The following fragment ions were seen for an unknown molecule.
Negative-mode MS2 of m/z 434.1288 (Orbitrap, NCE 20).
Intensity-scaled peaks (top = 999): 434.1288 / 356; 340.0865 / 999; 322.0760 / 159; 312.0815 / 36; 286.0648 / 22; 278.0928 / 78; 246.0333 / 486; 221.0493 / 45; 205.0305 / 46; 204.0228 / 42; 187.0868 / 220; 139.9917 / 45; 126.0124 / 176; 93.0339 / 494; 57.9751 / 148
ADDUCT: [M-H]-
FORMULA: C22H21N5O3S
GROUPS: ketone, thioether, benzene ring, pyrazole
SMILES: Cc1c(C(=O)CSc2n[nH]c(COc3ccccc3)n2)c(=O)n(-c2ccccc2)n1C
